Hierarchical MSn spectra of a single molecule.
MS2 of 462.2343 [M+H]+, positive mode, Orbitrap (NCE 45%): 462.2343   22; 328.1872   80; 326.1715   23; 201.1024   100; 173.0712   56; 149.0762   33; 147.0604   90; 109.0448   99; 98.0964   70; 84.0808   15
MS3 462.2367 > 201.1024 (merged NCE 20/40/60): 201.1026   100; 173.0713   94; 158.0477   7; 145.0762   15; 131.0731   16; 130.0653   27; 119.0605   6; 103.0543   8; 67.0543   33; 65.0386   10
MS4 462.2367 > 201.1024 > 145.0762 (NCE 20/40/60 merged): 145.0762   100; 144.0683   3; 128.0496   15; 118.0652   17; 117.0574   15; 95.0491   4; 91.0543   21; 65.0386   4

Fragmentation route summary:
C28H30F2N3O+ -(C16H17F2N)-> C12H13N2O+ -(C3H4O)-> C9H9N2+
1. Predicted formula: C28H29F2N3O
2. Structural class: Benzene and substituted derivatives / Diphenylmethanes
3. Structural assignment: C(CCC(c1ccc(F)cc1)c1ccc(F)cc1)N1CCC(n2c(=O)[nH]c3ccccc32)CC1
4. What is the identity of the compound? pimozide
